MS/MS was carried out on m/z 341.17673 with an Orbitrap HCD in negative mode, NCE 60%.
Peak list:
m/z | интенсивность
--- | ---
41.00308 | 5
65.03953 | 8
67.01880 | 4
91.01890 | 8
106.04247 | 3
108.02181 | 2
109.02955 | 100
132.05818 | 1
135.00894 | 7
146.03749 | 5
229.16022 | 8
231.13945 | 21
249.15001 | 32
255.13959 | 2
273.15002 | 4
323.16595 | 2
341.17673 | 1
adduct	[M-H]-
formula	C21H26O4
name	Malabaricone B
smiles	C(CCCCCCCC(=O)c1c(O)cccc1O)c1ccc(O)cc1
